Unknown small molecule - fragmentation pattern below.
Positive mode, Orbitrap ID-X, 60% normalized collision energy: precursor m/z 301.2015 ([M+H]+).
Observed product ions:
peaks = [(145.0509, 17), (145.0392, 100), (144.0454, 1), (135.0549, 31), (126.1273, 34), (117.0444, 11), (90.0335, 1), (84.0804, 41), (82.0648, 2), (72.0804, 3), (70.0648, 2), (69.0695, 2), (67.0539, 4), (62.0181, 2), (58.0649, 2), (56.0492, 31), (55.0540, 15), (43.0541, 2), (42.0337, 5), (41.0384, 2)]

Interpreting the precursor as [M+H]+ gives M = 301.2015 - 1.0073, i.e. 300.1942 Da.
Within 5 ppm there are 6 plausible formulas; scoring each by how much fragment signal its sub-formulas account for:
C12H24F4N4 +1.7 ppm, 45%
C10H21FN10 +2.5 ppm, 48%
C17H24N4O -2.6 ppm, 94%
C9H26ClFN8 -3.6 ppm, 35%
C17H24N4O accounts for m/z 145.0392 as C8H5N2O+, something the runner-up C10H21FN10 cannot do.
Given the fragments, C17H24N4O is the most plausible formula (-2.6 ppm; RDBE 8).
The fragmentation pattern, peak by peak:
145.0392 C8H5N2O+, loss of C9H20N2
126.1273 C8H16N+, loss of C9H9N3O
117.0444 C7H5N2+, loss of C10H20N2O
84.0804 C5H10N+, loss of C12H15N3O; tetrahydropyridinium (piperidine type)
67.0539 C5H7+, loss of C12H18N4O
56.0492 C3H6N+, loss of C14H19N3O
55.0540 C4H7+, loss of C13H18N4O
42.0337 C2H4N+, loss of C15H21N3O
Cleaved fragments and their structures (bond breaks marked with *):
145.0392 *C(=O)c1cnc2[nH]ccc2c1
126.1273 *C1CCN(C(C)C)CC1
117.0444 *c1cnc2[nH]ccc2c1
56.0492 *N(*)C(C)C
Identified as CC(C)N1CCC(N(C)C(=O)c2cnc3[nH]ccc3c2)CC1 (molecular formula C17H24N4O).
